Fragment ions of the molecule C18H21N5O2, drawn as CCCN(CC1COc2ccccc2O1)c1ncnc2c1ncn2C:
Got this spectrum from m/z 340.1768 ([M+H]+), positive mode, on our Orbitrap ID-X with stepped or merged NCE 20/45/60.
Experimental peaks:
340.1769/1000
174.0776/446
190.1087/435
216.1246/339
232.1559/270
162.0774/240
188.0932/198
149.0697/190
150.0775/73
189.1010/73
298.1304/70
176.0932/65
230.1404/63
202.1088/63
163.0980/48
246.1352/44
121.0284/41
204.1246/37
133.0509/37
135.0666/37
